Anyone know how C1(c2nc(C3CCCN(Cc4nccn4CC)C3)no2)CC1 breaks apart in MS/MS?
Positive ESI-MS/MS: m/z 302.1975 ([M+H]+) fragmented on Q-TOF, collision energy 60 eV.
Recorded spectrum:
High [30-100%] | 81.0450 109.0767 163.0873 96.0814 69.0339
Mid [5-30%] | 206.1292 95.0611 138.1034
Collision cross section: 173.0
